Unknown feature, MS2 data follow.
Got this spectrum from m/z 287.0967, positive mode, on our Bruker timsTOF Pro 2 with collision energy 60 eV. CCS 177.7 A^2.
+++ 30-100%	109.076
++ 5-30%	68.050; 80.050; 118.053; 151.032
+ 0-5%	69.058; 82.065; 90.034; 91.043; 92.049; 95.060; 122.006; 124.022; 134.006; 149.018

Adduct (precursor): [M+H]+
What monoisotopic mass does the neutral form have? 286.0888
Deduce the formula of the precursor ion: C14H15N4OS+
Assign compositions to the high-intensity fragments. 151.032 C7H7N2S+, 118.053 C7H6N2+, 109.076 C6H9N2+, 80.050 C5H6N+
Can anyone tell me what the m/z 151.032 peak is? C7H7N2S+
Neutral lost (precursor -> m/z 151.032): C7H8N2O
State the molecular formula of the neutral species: C14H14N4OS
Double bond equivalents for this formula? 10
What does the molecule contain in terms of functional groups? amide, benzene ring, pyrazole
Please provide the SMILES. Cc1n[nH]c(C)c1CC(=O)Nc1ccc2sncc2c1
